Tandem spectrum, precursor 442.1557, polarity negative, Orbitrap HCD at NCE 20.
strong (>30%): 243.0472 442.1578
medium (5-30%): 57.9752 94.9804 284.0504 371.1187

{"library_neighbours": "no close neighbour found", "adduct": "[M-H]-", "neutral_mass": "443.1627", "formula": "C21H25N5O4S", "fragments": "284.0504 C14H10N3O2S-; 57.9752 CNS-", "rdbe": "12", "smiles": "CCOC(=O)N1CCN(C(=O)CSc2nc3c([nH]c4ccccc43)c(=O)n2CC)CC1"}
